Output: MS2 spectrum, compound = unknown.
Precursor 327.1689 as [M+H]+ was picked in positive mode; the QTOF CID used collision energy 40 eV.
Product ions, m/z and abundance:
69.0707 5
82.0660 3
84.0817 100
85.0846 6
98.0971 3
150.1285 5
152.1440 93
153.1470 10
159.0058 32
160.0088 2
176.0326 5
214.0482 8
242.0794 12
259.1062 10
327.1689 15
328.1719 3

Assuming [M+H]+, subtracting the adduct gives 327.1689 - 1.0073 = 326.1616 Da for the neutral.
Q: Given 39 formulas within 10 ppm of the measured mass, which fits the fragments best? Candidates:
C13H23N6O2P -1.2 ppm, 94%
C17H21F3N2O +3.1 ppm, 93%
C19H22N2O3 -4.4 ppm, 93%
C15H26N4S2 +5.3 ppm, 93%
C20H20F2N2 +6.6 ppm, 93%
Explained-intensity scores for C17H21F3N2O and C13H23N6O2P are indistinguishable; the molecular formula is C17H21F3N2O (+3.1 ppm, RDBE 7).
Top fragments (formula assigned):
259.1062 C12H14F3N2O+, loss of C5H8
242.0794 C12H11F3NO+, loss of C5H11N
214.0482 C10H7F3NO+, loss of C7H15N
176.0326 C7H5F3NO+, loss of C10H17N
159.0058 C7H2F3O+, loss of C10H20N2
152.1440 C10H18N+, loss of C7H4F3NO
84.0817 C5H10N+, loss of C12H12F3NO; tetrahydropyridinium (piperidine type)
82.0660 C5H8N+, loss of C12H14F3NO
69.0707 C5H9+, loss of C12H13F3N2O
Fragment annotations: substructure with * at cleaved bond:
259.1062 *N1CCC(NC(=O)c2ccc(F)c(F)c2F)CC1
242.0794 *CCC(CC*)NC(=O)c1ccc(F)c(F)c1F
176.0326 *NC(=O)c1ccc(F)c(F)c1F
159.0058 *C(=O)c1ccc(F)c(F)c1F
The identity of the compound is O=C(NC1CCN(C2CCCC2)CC1)c1ccc(F)c(F)c1F, formula C17H21F3N2O.
